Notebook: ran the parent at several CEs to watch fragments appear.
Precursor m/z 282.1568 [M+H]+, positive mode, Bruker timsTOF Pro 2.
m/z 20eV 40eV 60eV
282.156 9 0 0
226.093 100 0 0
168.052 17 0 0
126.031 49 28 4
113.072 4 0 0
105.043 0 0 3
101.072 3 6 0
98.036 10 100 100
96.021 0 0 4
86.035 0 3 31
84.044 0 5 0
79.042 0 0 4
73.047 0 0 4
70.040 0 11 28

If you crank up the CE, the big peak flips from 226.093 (C8H12N5O3+) to 98.036 (C3H4N3O+).
Empirical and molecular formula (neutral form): C12H19N5O3. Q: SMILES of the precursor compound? n1c(C(C)OC)noc1Cn1cnn(C(C)(C)C)c1=O.
